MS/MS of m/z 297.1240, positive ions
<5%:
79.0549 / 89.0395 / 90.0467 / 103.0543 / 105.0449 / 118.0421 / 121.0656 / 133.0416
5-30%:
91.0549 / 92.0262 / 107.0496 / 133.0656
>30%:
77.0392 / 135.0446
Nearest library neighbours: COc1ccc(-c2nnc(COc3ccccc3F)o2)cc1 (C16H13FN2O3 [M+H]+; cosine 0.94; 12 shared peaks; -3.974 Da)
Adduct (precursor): [M+H]+
Formulas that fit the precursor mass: C17H16N2O3 (+2.1 ppm), C17H16F4 (-7.1 ppm), C14H20N2O3S (-9.3 ppm); 34 CHNOPSFCl formulas within 10 ppm
Formula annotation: C17H16N2O3
Q: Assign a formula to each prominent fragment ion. 107.0496 C7H7O+, 92.0262 C6H4O+, 77.0392 C6H5+
Ring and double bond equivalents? 11
Connectivity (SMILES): COc1ccc(-c2nnc(COc3cccc(C)c3)o2)cc1
Which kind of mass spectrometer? Bruker timsTOF Pro 2
Energy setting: 60 eV
Collision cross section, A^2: 256.7
